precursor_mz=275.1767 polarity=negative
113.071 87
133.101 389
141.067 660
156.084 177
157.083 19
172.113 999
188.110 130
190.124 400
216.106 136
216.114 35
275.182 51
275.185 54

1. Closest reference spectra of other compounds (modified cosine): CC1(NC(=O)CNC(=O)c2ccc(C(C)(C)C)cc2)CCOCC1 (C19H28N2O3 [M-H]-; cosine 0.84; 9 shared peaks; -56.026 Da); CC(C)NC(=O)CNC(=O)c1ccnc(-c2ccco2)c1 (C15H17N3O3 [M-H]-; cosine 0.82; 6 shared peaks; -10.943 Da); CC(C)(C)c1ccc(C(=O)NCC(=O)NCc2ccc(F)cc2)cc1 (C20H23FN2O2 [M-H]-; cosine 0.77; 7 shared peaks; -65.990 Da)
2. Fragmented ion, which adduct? [M-H]-
3. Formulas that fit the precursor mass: C16H24N2O2 (+0.7 ppm), C11H25ClN6 (+3.8 ppm), C9H21FN8O (+6.3 ppm); 8 CHNOPSFCl formulas within 10 ppm
4. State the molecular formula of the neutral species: C16H24N2O2
5. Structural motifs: amide, benzene ring
6. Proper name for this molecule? 2-[(4-tert-butylphenyl)formamido]-N-propylacetamide
7. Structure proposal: CCCNC(=O)CNC(=O)c1ccc(C(C)(C)C)cc1
8. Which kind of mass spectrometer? Bruker timsTOF Pro 2
9. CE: 40 eV
10. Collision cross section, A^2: 179.2
